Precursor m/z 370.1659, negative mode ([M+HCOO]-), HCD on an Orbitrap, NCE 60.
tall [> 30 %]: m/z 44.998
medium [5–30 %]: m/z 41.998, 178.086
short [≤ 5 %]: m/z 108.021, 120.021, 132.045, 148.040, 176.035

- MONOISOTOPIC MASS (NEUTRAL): 325.1678
- Looking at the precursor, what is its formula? C21H24NO5-
- What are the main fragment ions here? 41.998 CNO-
- Calculated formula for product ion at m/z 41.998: CNO-
- What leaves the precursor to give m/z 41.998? C20H24O4
- Class-specific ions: 41.998 = cyanate
- what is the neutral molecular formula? C20H23NO3
- Rings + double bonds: 10
- Which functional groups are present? amide, alcohol, benzene ring
- Resolved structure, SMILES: O=C(NCC1(O)Cc2ccccc2C1)c1ccc(OC(C)C)cc1
